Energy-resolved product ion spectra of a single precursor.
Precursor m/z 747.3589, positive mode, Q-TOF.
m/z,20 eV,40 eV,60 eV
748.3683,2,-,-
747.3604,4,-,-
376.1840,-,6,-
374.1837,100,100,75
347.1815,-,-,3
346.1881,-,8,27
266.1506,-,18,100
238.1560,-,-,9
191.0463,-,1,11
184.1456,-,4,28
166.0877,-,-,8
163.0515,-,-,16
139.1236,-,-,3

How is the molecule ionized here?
[2M+H]+
Which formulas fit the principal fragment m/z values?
346.1881 C17H24N5O3+, 191.0463 C9H7N2O3+, 184.1456 C9H18N3O+, 163.0515 C8H7N2O2+
What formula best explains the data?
C18H23N5O4
Which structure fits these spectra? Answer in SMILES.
O=C(CCc1nc(-c2ccco2)no1)N1CCCC(N2CCNCC2=O)C1
